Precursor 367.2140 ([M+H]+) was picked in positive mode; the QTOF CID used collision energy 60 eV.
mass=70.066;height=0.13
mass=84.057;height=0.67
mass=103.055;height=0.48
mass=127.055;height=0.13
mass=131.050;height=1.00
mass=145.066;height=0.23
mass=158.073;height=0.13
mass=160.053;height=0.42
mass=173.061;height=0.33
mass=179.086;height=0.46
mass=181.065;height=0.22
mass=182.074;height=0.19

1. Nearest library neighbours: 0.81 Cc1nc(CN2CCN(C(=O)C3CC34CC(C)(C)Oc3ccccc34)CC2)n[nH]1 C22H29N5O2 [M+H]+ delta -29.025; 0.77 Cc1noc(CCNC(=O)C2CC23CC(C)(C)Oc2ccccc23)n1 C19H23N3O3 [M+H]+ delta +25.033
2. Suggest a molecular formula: C21H26N4O2
3. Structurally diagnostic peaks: 70.066 = pyrrolinium (proline/pyrrolidine immonium)
4. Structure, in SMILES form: Cn1cnnc1C1CCCN1C(=O)C1CC12CC(C)(C)Oc1ccccc12
